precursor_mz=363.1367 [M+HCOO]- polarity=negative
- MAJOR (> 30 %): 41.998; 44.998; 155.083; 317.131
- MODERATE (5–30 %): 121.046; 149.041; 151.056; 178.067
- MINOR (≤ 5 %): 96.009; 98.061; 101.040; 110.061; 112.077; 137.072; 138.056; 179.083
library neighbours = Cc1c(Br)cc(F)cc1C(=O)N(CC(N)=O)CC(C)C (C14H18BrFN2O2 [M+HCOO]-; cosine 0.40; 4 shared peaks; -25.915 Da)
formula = C17H19FN2O3
fragments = 317.131 C17H18FN2O3-, 178.067 C10H9FNO-, 155.083 C7H11N2O2-, 151.056 C9H8FO-, 149.041 C9H6FO-, 137.072 C7H9N2O-, 121.046 C8H6F-, 41.998 CNO-
rdbe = 9
smiles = Cc1c(CNC(=O)C2CCN(C)C(=O)C2)oc2ccc(F)cc12
name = N-[(5-fluoro-3-methyl-1-benzofuran-2-yl)methyl]-1-methyl-2-oxopiperidine-4-carboxamide
instrument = Orbitrap ID-X, MSn scans merged into one pseudo-MS2
collision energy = stepped or merged NCE 15/20/40/60
